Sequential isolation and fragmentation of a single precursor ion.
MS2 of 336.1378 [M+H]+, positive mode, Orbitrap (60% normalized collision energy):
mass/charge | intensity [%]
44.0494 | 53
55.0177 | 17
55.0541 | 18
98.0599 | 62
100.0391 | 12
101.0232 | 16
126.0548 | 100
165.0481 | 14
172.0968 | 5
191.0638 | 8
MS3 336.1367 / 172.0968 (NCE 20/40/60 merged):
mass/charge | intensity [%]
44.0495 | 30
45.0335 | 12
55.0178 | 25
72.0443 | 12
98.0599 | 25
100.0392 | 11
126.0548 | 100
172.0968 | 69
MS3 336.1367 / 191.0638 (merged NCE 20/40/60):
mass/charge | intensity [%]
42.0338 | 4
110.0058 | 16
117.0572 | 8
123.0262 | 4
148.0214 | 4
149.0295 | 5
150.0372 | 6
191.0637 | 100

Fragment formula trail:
C16H22N3O3S+, minus C8H8N2S gives C8H14NO3+
C16H22N3O3S+, minus C6H11NO3 gives C10H11N2S+
FORMULA: C16H21N3O3S
SMILES: CCOC(=O)CCC(=O)NCCn1nc(-c2cccs2)cc1C
